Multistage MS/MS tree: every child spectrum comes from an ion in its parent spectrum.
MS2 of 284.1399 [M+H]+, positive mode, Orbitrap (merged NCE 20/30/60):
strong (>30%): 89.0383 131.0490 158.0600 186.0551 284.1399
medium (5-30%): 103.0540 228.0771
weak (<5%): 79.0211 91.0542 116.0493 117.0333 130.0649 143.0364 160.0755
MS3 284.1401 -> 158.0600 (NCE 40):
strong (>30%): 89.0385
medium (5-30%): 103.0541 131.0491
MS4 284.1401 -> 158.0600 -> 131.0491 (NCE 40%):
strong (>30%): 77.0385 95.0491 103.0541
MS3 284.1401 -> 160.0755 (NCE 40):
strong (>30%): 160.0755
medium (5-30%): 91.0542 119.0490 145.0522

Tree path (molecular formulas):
C16H18N3O2+ -(C6H10N2O)-> C10H8NO+ -(CHN)-> C9H7O+
C16H18N3O2+ -(C6H8N2O)-> C10H10NO+
Q: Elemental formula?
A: C16H17N3O2
Q: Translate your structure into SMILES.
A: CC(C)Cc1noc(-c2cc3ccccc3c(=O)n2C)n1
